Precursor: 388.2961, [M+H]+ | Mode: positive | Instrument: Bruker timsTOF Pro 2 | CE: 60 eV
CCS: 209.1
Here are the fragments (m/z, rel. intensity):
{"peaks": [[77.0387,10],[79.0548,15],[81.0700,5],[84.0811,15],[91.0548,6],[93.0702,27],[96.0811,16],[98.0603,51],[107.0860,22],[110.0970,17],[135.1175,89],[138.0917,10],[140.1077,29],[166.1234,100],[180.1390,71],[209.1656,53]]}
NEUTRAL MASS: 387.2886
PRECURSOR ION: C23H38N3O2+
FRAGMENTS: 209.1656 C12H21N2O+; 180.1390 C11H18NO+; 166.1234 C10H16NO+; 135.1175 C10H15+; 98.0603 C5H8NO+
DIAGNOSTIC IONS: 84.0811 = tetrahydropyridinium (piperidine type)
FORMULA: C23H37N3O2
RDBE: 7
GROUPS: amide; tertiary amine; piperidine; pyrrolidine
SMILES: O=C(CN1CCC(CC(=O)N2CCCC2)CC1)NC1C2CC3CC(C2)CC1C3
